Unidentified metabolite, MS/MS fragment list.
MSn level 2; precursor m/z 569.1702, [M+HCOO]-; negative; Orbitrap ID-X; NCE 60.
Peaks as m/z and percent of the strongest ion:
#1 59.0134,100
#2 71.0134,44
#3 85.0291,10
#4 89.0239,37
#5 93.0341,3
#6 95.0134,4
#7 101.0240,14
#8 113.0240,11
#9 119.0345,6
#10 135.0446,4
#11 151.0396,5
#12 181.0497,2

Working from [M+HCOO]-: M = 569.1702 - 44.9982 = 524.1720 Da.
There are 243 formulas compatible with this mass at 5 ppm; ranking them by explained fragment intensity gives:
C27H21FN8O3 -0.1 ppm, 100%
C19H22F6N8O3 +0.2 ppm, 100%
C23H26F2N4O8 +0.2 ppm, 100%
C21H32O15 -4.1 ppm, 100%
Equal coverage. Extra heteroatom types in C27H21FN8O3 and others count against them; C21H32O15 stands (-4.1 ppm, RDBE 6).
Candidate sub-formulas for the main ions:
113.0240 C5H5O3-, loss of C17H28O14; hexuronic-acid or hexose ring fragment
101.0240 C4H5O3-, loss of C18H28O14
89.0239 C3H5O3-, loss of C19H28O14
71.0134 C3H3O2-, loss of C19H30O15
59.0134 C2H3O2-, loss of C20H30O15; acetate or sugar cross-ring ion
Into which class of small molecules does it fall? Prenol lipids / Terpene glycosides
Name: Melittoside; Formula: C21H32O15; SMILES: OCC1=CC(O)C2(OC3OC(CO)C(O)C(O)C3O)C=COC(OC3OC(CO)C(O)C(O)C3O)C12
